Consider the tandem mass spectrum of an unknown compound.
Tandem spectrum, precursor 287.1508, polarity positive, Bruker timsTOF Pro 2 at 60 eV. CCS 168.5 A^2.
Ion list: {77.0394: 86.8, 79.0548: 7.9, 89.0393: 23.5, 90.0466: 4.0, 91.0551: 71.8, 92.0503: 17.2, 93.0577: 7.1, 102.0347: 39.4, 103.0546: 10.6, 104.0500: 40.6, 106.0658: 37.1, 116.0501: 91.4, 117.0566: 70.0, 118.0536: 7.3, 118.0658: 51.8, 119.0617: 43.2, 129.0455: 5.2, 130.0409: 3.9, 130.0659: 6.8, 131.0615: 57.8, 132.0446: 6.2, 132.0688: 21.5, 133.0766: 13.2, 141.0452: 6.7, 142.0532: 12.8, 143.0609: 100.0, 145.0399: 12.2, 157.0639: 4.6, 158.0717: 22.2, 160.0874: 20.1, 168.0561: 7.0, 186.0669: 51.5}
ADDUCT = [M+H]+
DIAGNOSTIC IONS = 77.0394 = phenyl
FORMULA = C15H18N4O2
RDBE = 9
GROUPS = urea, benzene ring, pyrazole
NAME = 3-[(oxolan-3-yl)methyl]-1-(1-phenyl-1H-pyrazol-3-yl)urea
SMILES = O=C(NCC1CCOC1)Nc1ccn(-c2ccccc2)n1
